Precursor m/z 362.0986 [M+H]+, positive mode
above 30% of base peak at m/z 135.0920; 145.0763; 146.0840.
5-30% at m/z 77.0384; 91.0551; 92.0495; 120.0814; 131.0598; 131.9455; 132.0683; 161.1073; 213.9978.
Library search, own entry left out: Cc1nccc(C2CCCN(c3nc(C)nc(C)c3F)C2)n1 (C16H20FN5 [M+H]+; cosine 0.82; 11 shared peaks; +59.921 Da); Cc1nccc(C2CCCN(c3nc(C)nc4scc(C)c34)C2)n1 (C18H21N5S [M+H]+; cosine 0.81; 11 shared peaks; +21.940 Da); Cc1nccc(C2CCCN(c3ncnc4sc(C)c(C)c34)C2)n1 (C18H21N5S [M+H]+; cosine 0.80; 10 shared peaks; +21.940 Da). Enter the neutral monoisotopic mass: 361.0902. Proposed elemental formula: C16H20BrN5. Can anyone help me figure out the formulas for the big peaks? 213.9978 C7H9BrN3+; 161.1073 C10H13N2+; 146.0840 C9H10N2+; 145.0763 C9H9N2+; 135.0920 C8H11N2+; 132.0683 C8H8N2+; 120.0814 C8H10N+; 92.0495 C6H6N+. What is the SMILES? Cc1nccc(C2CCCN(c3nc(C)nc(C)c3Br)C2)n1. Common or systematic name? 5-bromo-2,4-dimethyl-6-[3-(2-methylpyrimidin-4-yl)piperidin-1-yl]pyrimidine. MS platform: Bruker timsTOF Pro 2. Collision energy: 60 eV. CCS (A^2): 171.6.
